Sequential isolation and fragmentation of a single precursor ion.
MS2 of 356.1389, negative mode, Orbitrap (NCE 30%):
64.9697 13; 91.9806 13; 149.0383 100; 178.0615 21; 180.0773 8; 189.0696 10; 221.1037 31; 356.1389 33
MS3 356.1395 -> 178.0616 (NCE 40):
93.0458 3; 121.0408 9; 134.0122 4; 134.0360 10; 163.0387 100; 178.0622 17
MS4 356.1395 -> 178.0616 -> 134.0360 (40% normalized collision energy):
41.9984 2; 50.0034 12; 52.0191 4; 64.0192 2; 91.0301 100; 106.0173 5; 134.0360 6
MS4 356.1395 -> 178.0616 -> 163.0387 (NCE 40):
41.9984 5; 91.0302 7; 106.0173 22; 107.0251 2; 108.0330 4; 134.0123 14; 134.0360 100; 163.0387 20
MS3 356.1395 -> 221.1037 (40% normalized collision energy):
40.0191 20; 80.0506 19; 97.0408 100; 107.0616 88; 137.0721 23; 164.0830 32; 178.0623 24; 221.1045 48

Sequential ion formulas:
C14H22N5O4S- -(C6H14N2O2S)-> C8H8N3O2- -(C2H4O)-> C6H4N3O-
C14H22N5O4S- -(C6H14N2O2S)-> C8H8N3O2- -(CH3)-> C7H5N3O2-
C14H22N5O4S- -(C4H9NO2S)-> C10H13N4O2-
- which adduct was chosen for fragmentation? [M-H]-
- Best-fit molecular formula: C14H23N5O4S
- Annotation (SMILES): Cn1c(N2CCC(NS(=O)(=O)N3CCCC3)C2)cc(=O)n(C)c1=O
